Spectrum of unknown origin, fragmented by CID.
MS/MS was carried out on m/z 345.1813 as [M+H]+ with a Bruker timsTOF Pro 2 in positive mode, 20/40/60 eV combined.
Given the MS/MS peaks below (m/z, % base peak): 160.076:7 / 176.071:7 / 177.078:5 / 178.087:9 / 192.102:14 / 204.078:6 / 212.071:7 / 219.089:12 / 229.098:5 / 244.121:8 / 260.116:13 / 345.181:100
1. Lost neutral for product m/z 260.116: C5H9O
2. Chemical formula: C19H24N2O4
3. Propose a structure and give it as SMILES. Cc1nc(C(C)C)oc1C(=O)N1CCCc2cc(OC)cc(OC)c21
4. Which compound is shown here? 6,8-dimethoxy-1-[4-methyl-2-(propan-2-yl)-1,3-oxazole-5-carbonyl]-1,2,3,4-tetrahydroquinoline
